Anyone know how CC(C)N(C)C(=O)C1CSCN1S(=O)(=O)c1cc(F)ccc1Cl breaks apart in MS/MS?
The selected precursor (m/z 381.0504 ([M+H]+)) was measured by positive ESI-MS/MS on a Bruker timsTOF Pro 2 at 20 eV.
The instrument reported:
• 88.022 23.7
• 130.033 32.1
• 279.967 62.1
• 294.036 7.1
• 339.004 95.4
• 381.051 100.0
Collision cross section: 174.9
